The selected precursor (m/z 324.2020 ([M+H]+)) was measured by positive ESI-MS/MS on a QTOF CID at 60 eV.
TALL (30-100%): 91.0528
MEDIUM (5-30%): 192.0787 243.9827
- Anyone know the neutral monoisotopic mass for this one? 323.1957
- The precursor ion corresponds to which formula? C15H26N5O3+
- Fragmentation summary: 192.0787 C9H10N3O2+
- Which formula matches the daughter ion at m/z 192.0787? C9H10N3O2+
- What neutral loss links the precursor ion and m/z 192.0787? C6H16N2O
- Give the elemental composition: C15H25N5O3
- Note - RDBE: 6
- What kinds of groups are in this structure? amide, tertiary amine, piperazine, pyrimidine
- Give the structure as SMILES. CCN(CC)CC(=O)N1CCN(c2cc(=O)n(C)c(=O)[nH]2)CC1
- Name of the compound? 6-{4-[2-(diethylamino)acetyl]piperazin-1-yl}-3-methyl-1,2,3,4-tetrahydropyrimidine-2,4-dione
